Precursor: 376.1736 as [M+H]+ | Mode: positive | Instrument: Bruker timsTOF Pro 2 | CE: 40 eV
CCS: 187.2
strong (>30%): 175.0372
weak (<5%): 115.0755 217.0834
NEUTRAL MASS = 375.1657
FORMULA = C18H24F3NO4
PRECURSOR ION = C18H25F3NO4+
FRAGMENTS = 175.0372 C8H6F3O+
SMILES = COC1(C(=O)NCc2ccc(OC(C)C)cc2C(F)(F)F)CCOCC1
NAME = 4-methoxy-N-{[4-(propan-2-yloxy)-2-(trifluoromethyl)phenyl]methyl}oxane-4-carboxamide
